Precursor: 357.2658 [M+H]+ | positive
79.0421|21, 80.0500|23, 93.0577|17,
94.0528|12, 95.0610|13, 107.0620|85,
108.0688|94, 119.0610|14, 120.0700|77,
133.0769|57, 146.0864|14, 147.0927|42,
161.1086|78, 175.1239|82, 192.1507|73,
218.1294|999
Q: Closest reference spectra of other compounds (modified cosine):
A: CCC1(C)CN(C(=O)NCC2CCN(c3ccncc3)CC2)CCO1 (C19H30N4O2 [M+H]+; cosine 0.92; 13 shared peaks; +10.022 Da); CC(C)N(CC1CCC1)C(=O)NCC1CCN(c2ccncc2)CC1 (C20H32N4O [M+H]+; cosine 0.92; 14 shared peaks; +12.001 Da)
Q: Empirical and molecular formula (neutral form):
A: C21H32N4O
Q: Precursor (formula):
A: C21H33N4O+
Q: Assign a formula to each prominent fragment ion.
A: 218.1294 C12H16N3O+, 175.1239 C11H15N2+, 161.1086 C10H13N2+, 108.0688 C6H8N2+, 107.0620 C6H7N2+
Q: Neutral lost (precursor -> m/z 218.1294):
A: C9H17N
Q: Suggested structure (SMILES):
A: O=C(NCC1CCN(c2ccncc2)CC1)NC1CC1C1CCCCC1
Q: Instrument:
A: Bruker timsTOF Pro 2
Q: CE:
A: 60 eV
Q: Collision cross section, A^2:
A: 200.7
